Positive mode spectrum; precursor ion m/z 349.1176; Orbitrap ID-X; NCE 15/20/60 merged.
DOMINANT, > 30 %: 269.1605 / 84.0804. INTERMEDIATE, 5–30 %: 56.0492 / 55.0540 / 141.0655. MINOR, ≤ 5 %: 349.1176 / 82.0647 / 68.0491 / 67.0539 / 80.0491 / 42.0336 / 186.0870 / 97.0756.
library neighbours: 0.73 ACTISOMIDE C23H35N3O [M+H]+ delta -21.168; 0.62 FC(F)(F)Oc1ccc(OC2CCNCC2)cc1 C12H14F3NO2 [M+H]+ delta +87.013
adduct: [M+H]+
neutral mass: 348.1104
formula: C12H20N4O6S
diagnostic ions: 84.0804 = tetrahydropyridinium (piperidine type)
rdbe: 5
class: Carboxylic acids and derivatives
groups: amide; secondary amine; urea; piperidine
smiles: N(C(=O)C1CCC2CN1C(=O)N2OS(=O)(=O)O)C1CCNCC1
name: Relebactam
